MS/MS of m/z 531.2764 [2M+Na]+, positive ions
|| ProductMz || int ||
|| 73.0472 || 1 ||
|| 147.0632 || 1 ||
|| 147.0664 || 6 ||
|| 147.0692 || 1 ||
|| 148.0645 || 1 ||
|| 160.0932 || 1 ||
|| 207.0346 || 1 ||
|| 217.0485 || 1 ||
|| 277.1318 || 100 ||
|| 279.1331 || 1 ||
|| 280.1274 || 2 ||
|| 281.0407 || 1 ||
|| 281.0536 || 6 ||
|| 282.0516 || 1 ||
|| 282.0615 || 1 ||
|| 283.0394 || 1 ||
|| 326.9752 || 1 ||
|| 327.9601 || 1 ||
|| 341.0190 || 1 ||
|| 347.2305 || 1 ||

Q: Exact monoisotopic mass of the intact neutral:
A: 254.1431
Q: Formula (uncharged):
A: C13H19FN2O2
Q: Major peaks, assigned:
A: 277.1318 C13H19FN2NaO2+
Q: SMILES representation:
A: CC(C)NC(=O)N(C)Cc1ccc(OC)c(F)c1
Q: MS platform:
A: Bruker timsTOF Pro 2
Q: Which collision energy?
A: 40 eV
Q: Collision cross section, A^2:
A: 219.6
